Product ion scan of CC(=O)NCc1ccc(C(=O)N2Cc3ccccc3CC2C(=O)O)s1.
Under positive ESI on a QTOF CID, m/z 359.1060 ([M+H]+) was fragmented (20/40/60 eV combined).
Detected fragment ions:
strong (>30%): 112.0222 [C5H6NS+] 182.0279 [C8H8NO2S+]
medium (5-30%): 78.0348 132.0816 [C9H10N+]
weak (<5%): 97.0116 [C5H5S+] 110.9907 [C5H3OS+] 140.0176 [C6H6NOS+]
